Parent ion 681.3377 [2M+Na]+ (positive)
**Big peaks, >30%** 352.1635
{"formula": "C18H23N3O3", "fragments": "352.1635 C18H23N3NaO3+", "instrument": "Bruker timsTOF Pro 2", "collision_energy": "20 eV", "ccs": "260.3"}
